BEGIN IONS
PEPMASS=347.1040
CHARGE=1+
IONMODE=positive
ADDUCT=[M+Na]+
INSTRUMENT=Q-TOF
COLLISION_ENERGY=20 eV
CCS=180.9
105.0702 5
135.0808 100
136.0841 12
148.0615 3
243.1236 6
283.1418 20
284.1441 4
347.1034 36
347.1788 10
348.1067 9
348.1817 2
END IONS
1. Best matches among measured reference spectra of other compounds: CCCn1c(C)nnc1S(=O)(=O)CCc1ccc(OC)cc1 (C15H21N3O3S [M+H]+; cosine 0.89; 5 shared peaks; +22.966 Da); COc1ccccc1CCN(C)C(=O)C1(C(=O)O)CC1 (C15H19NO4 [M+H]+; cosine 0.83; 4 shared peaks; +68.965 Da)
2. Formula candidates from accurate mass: C15H26ClFS2 (-0.2 ppm), C14H18FN4O2P (-1.1 ppm), C15H20N2O4S (+1.2 ppm), C15H18ClFN4O (-1.7 ppm), C17H22Cl2N2 (-3.8 ppm); 59 CHNOPSFCl formulas within 10 ppm
3. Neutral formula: C15H20N2O4S
4. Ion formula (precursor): C15H20N2NaO4S+
5. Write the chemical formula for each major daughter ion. 135.0808 C9H11O+; 105.0702 C8H9+
6. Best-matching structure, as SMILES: COc1ccc(C)cc1CS(=O)(=O)Cc1nnc(C(C)C)o1
